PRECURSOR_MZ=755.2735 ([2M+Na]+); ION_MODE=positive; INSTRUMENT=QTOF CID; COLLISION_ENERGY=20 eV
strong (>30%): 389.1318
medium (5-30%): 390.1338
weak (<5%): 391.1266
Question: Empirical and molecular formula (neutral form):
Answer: C18H23FN2O3S
